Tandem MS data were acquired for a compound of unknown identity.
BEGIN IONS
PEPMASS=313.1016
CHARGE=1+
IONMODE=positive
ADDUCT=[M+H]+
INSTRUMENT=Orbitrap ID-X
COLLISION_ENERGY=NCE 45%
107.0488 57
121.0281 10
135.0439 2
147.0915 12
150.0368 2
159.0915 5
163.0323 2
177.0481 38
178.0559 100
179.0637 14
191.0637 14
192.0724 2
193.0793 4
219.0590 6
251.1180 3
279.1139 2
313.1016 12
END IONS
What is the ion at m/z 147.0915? C9H11N2+. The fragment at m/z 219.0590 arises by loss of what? C6H6O. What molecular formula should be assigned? C17H16N2O2S. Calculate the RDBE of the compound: 11. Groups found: ketone, phenol, thioether, benzene ring, imidazole. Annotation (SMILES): Cc1cc2nc(SCC(=O)c3ccc(O)cc3)[nH]c2cc1C.
